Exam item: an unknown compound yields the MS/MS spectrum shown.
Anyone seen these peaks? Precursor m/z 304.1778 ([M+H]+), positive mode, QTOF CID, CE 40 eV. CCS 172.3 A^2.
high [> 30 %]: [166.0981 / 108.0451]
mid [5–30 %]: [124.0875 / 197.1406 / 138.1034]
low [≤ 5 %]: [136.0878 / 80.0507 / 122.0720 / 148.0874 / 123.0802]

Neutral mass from [M+H]+: 304.1778 - 1.0073 = 303.1705 Da.
formula_candidates=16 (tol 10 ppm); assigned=C15H21N5O2; error=+3.3 ppm; rdbe=8
Candidate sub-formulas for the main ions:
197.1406 C9H17N4O+, loss of C6H5NO
166.0981 C8H12N3O+, loss of C7H10N2O
138.1034 C7H12N3+, loss of C8H10N2O2
124.0875 C6H10N3+, loss of C9H12N2O2
108.0451 C6H6NO+, loss of C9H16N4O
Fragment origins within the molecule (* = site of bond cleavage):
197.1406 *N(C)CC1OCCC1c1nc(C)n[nH]1
166.0981 *CC1OCCC1c1nc(C)n[nH]1
124.0875 *CCC(*)c1nc(C)n[nH]1
108.0451 *C(=O)c1cc[nH]c1C
Structure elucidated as Cc1n[nH]c(C2CCOC2CN(C)C(=O)c2cc[nH]c2C)n1; its formula is C15H21N5O2.
